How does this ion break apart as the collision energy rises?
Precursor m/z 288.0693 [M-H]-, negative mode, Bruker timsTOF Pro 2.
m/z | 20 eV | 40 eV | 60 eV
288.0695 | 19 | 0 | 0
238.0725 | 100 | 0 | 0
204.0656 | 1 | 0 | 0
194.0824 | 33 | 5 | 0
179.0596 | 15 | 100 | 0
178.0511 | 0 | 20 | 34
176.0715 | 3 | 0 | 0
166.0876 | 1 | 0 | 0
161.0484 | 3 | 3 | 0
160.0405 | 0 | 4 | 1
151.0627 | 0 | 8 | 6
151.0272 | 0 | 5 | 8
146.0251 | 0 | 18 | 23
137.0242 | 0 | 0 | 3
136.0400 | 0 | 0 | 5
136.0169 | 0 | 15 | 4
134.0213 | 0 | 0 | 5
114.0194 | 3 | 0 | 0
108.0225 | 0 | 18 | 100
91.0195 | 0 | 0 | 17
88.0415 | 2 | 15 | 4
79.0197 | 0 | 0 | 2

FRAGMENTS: 238.0725 C11H12NO5-, 194.0824 C10H12NO3-, 178.0511 C9H8NO3-, 146.0251 C8H4NO2-, 91.0195 C6H3O-, 88.0415 C3H6NO2-
FORMULA: C12H13F2NO5
SMILES: COc1cccc(C(=O)NC(C)C(=O)O)c1OC(F)F
NAME: (2R)-2-{[2-(difluoromethoxy)-3-methoxyphenyl]formamido}propanoic acid
